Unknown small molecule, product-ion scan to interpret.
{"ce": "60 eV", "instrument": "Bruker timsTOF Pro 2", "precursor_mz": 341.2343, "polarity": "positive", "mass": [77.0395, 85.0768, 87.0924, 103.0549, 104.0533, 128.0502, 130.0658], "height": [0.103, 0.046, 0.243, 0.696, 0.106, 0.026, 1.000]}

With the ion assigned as [M+H]+, the free molecule has mass 341.2343 - 1.0073 = 340.2270.
20 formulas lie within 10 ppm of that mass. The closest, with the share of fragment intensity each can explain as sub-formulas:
C20H28N4O +2.1 ppm, 95%
C13H25FN10 +6.6 ppm, 94%
C17H32N4OS -7.8 ppm, 54%
Note: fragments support C20H28N4O best. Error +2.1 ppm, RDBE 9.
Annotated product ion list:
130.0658 C9H8N+, loss of C11H21N3O
103.0549 C8H7+, loss of C12H22N4O
87.0924 C4H11N2+, loss of C16H18N2O
85.0768 C4H9N2+, loss of C16H20N2O
77.0395 C6H5+, loss of C14H24N4O; phenyl
Substructure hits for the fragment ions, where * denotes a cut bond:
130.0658 *C(C)c1cccc(C#N)c1
103.0549 *c1cccc(C(*)C)c1
87.0924 *N1CCN(*)CC1
85.0768 *N1CCN(*)CC1
Thus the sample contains 4-[1-(3-cyanophenyl)ethyl]-N-cyclohexylpiperazine-1-carboxamide (C20H28N4O), drawn as CC(c1cccc(C#N)c1)N1CCN(C(=O)NC2CCCCC2)CC1.
